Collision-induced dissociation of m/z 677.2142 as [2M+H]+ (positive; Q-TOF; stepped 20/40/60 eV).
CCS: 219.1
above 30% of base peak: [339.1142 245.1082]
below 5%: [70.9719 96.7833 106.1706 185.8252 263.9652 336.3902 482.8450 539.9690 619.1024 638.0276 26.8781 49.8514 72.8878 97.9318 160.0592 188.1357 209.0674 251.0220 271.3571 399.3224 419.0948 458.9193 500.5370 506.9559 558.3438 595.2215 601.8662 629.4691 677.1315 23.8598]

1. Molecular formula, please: C12H17F3N4O2S
2. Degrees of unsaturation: 5
3. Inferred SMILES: CS(=O)(=O)NC1CCCC1CNc1ccc(C(F)(F)F)nn1
